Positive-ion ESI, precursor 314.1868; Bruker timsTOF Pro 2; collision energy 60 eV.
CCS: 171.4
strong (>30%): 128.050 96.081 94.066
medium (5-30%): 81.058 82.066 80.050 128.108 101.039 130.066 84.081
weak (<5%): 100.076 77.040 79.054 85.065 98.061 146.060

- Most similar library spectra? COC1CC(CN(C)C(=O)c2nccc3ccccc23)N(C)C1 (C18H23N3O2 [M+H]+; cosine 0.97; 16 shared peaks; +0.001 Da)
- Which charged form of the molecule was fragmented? [M+H-H2O]+
- Elemental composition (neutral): C18H25N3O3
- Tentative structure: CN1CCC(NC(=O)NC2CCCCC2Oc2ccccc2)C1=O
